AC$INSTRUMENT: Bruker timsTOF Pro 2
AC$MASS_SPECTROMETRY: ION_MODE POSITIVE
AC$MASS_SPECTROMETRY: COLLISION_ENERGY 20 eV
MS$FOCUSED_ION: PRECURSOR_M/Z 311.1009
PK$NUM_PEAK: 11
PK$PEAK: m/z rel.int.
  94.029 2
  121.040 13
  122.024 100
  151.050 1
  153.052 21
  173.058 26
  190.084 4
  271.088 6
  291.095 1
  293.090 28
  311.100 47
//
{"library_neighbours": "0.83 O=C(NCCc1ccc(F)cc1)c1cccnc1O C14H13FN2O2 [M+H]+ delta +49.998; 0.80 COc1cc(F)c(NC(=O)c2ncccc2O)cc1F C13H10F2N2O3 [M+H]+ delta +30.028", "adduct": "[M+H]+", "neutral_mass": "310.0929", "candidate_formulas": "C12H23ClN2OS2 (-1.3 ppm), C15H13F3N2O2 (+2.3 ppm), C10H14ClF3N6 (+5.1 ppm); 59 CHNOPSFCl formulas within 10 ppm", "formula": "C15H13F3N2O2", "fragments": "293.090 C15H12F3N2O+; 173.058 C9H8F3+; 153.052 C9H7F2+; 122.024 C6H4NO2+; 121.040 C6H5N2O+", "smiles": "O=C(NCCc1ccc(C(F)(F)F)cc1)c1cccnc1O", "name": "2-hydroxy-N-{2-[4-(trifluoromethyl)phenyl]ethyl}pyridine-3-carboxamide"}
